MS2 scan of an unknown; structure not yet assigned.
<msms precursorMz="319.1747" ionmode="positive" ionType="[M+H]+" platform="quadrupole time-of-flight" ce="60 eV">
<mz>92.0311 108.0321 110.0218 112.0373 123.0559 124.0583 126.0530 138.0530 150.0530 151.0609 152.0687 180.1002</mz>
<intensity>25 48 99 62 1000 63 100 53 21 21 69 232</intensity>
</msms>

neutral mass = 318.1667
precursor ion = C14H22F3N4O+
fragments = 180.1002 C8H13F3N+; 126.0530 C4H7F3N+; 123.0559 C6H7N2O+
formula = C14H21F3N4O
rdbe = 5
groups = amide, tertiary amine, piperidine, pyrazole, trifluoromethyl
smiles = CCc1cc(C(=O)NCC2CCN(CC(F)(F)F)CC2)[nH]n1
